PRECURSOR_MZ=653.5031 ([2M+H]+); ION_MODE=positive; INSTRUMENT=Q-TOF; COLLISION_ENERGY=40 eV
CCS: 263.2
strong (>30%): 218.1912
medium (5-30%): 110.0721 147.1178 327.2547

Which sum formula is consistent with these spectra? C20H30N4. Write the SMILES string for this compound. c1cc(CNC(c2nnc3n2CCC3)C(C)C)ccc1CC(C)C.
